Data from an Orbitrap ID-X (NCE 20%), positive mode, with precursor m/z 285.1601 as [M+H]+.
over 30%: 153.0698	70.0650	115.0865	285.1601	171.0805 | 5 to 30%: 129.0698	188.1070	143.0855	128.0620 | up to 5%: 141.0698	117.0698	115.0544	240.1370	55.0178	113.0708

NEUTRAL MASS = 284.1525
DIAGNOSTIC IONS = 70.0650 = pyrrolinium (proline/pyrrolidine immonium)
FORMULA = C17H20N2O2
RDBE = 9
SMILES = C#CCOC1Cc2ccccc2C1NC(=O)C1CCCN1
